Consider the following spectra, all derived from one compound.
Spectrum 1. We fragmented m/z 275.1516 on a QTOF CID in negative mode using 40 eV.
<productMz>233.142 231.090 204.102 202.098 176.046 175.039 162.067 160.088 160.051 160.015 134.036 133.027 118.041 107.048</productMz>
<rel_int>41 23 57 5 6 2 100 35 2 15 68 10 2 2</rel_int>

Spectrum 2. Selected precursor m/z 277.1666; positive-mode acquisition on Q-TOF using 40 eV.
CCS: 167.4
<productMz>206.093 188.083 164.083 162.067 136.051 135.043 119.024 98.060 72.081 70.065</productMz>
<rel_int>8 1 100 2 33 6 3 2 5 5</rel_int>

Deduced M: 276.1589 from 275.1516 as [M-H]-, 276.1593 from 277.1666 as [M+H]+.
formula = C14H20N4O2
fragments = from the [M+H]+ precursor, 206.093 C10H12N3O2+, 164.083 C8H10N3O+, 136.051 C6H6N3O+, 72.081 C4H10N+, 70.065 C4H8N+
smiles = CCN(C(C)=O)c1ccc(NC(=O)N2CCCC2)cn1
